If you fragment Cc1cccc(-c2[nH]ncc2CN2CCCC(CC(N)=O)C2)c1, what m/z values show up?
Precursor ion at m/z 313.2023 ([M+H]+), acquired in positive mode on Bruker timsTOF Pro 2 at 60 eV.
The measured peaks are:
171.0922 22
156.0686 36
155.0618 47
154.0655 50
144.0813 85
143.0727 27
142.0655 9
130.0655 45
129.0576 22
127.0546 66
126.0917 100
117.0704 52
117.0577 11
115.0548 45
108.0808 14
103.0550 20
91.0550 35
83.0500 13
80.0504 9
